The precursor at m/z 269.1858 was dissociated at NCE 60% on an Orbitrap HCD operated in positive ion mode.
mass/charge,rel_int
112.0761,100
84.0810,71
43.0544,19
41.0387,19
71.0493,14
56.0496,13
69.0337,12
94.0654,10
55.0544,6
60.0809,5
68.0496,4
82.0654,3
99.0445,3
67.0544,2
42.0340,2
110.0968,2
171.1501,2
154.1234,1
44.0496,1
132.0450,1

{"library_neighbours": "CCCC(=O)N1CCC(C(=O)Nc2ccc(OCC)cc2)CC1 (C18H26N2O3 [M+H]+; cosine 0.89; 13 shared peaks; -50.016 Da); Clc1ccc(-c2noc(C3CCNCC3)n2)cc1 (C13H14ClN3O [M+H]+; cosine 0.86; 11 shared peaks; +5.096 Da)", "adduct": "[M+H]+", "formula": "C14H24N2O3", "precursor_ion": "C14H25N2O3+", "groups": "amide; piperidine", "smiles": "CCCNC(=O)C1CCN(C(=O)C2CCOC2)CC1"}
